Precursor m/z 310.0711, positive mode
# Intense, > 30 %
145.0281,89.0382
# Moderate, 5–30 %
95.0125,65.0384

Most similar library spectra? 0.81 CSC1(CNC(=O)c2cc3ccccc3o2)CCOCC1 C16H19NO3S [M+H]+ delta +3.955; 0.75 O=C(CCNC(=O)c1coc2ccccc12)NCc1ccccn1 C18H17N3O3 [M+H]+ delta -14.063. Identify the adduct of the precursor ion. [M+H]+. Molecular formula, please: C17H11NO5. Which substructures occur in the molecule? ester; benzene ring; furan. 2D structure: O=C(OCc1cc(-c2ccco2)on1)c1cc2ccccc2o1. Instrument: Orbitrap ID-X. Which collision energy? NCE 60.
